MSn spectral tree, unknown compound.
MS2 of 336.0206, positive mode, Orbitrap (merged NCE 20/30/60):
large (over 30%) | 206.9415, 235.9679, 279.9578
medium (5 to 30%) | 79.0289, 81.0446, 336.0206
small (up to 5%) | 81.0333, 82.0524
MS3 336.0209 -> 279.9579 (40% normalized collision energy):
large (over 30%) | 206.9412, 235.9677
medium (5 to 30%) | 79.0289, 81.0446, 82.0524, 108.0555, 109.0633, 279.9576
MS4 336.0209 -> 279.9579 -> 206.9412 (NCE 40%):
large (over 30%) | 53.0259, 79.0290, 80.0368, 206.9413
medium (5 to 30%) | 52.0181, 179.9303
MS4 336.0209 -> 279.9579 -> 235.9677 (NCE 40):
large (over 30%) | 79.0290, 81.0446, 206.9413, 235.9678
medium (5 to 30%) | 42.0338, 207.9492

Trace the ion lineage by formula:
C10H15IN3O2+ -(C4H8)-> C6H7IN3O2+ -(C2H3NO2)-> C4H4IN2+
C10H15IN3O2+ -(C4H8)-> C6H7IN3O2+ -(CO2)-> C5H7IN3+
adduct	[M+H]+
formula	C10H14IN3O2
smiles	N1(C(=O)OC(C)(C)C)Cc2[nH]nc(I)c2C1
